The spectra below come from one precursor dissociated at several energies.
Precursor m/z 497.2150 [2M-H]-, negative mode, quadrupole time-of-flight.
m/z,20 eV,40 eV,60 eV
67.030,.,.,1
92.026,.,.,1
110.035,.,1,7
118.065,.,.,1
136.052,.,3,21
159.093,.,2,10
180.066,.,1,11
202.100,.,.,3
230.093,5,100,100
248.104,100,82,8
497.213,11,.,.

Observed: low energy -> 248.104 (C12H14N3O3-) base peak; high energy -> 230.093 (C12H12N3O2-) base peak.
Product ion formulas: 248.104 C12H14N3O3-, 230.093 C12H12N3O2-, 180.066 C9H10NO3-, 136.052 C6H6N3O-. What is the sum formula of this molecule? C12H15N3O3. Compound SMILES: O=C(NC1CC2CC(C(=O)O)CC21)c1ccn[nH]1.
